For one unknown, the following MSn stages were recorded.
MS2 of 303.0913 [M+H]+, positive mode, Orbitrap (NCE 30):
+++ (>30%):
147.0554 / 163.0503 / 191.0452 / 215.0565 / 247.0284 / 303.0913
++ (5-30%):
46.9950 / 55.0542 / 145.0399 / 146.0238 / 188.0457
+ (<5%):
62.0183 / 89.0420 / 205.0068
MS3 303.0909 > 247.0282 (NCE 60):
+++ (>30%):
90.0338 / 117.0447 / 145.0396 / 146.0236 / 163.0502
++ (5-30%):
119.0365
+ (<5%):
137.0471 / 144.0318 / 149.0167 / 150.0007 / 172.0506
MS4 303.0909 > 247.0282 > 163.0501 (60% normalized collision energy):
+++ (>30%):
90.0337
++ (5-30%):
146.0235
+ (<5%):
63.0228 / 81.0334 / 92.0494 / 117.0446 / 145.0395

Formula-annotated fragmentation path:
C14H15N4O2S+ -(C4H8)-> C10H7N4O2S+
Formula	C14H14N4O2S
Smiles	CCCCSc1nc(=O)c2nc3ccccc3c(=O)n2[nH]1
